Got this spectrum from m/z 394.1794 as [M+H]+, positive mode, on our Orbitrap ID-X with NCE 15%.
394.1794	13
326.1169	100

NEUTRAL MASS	393.1722
FORMULA	C19H27N3O4S
GROUPS	amide; sulfonamide; pyridine; pyrrolidine
SMILES	CC12CN(C(=O)COC3CCCC3)CC1CN(S(=O)(=O)c1cccnc1)C2
